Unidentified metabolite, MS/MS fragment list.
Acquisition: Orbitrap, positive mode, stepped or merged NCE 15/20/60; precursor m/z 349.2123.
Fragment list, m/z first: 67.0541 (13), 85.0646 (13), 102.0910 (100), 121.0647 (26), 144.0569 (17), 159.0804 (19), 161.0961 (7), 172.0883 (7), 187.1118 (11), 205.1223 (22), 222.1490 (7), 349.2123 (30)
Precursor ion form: [M+H]+
Formula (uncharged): C19H28N2O4
What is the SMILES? COc1ccc(C2(CNC(=O)NC3CCOCC3)CCOCC2)cc1
